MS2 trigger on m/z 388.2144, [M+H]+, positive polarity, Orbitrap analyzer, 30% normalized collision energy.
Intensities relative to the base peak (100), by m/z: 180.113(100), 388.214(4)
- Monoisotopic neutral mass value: 387.2071
- Candidate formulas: C20H26FN5O2 (+0.2 ppm), C12H28ClF2N9O (-0.6 ppm), C11H29N7O8 (-1.6 ppm); 29 CHNOPSFCl formulas within 5 ppm
- Provide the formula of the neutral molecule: C20H26FN5O2
- Major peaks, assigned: 180.113 C9H14N3O+
- SMILES: Cc1noc(C2CCN(CC(=O)N3CCN(c4ccccc4F)CC3)CC2)n1
